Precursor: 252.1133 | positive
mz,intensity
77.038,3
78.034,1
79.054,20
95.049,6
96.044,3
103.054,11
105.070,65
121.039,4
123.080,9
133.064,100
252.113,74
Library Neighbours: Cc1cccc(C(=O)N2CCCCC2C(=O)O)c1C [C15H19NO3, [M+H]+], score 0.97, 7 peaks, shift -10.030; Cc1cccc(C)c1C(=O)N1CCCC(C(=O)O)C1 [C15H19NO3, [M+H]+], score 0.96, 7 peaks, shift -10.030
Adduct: [M+H]+
Formula: C15H13N3O
Precursor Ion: C15H14N3O+
Fragments: 105.070 C8H9+, 103.054 C8H7+
Smiles: Cc1ccc(C)c(-c2nc(-c3ccccn3)no2)c1
Instrument: Orbitrap ID-X
Collision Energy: merged NCE 20/30/60
